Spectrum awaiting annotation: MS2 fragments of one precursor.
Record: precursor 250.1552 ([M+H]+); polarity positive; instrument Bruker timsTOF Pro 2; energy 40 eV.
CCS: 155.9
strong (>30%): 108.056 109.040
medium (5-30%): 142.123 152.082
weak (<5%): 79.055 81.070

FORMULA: C13H19N3O2
SMILES: C12CCCCC1OCCN2C(=O)c1cc(C)n[nH]1
